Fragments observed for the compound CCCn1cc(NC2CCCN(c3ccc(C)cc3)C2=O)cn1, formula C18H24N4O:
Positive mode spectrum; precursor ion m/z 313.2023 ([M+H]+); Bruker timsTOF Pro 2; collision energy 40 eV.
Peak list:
# +++ (above 30% of base peak)
136.088 [C7H10N3+],160.113 [C11H14N+],178.134 [C10H16N3+]
# ++ (5-30%)
82.066 [C5H8N+],109.077 [C6H9N2+],119.060 [C7H7N2+],134.072 [C7H8N3+],144.082 [C10H10N+],145.088 [C10H11N+],188.109 [C12H14NO+],215.119,295.195 [C18H23N4+]
CCS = 183.7
